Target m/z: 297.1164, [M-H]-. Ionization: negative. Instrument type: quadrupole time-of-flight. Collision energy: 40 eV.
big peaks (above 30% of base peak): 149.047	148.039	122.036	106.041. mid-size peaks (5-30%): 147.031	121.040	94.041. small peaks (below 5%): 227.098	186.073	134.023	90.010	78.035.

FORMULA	C16H15FN4O
SMILES	Cc1noc2ncnc(NC3CCCc4cc(F)ccc43)c12
